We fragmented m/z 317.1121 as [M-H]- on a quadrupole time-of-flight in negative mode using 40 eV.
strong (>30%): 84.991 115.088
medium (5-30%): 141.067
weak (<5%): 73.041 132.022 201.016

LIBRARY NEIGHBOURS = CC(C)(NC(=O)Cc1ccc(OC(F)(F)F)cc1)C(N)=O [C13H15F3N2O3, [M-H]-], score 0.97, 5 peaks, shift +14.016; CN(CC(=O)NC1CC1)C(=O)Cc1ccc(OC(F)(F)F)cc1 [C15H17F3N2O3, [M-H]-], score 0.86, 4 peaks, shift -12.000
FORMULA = C14H17F3N2O3
SMILES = CC(C)NC(=O)CNC(=O)Cc1ccc(OC(F)(F)F)cc1
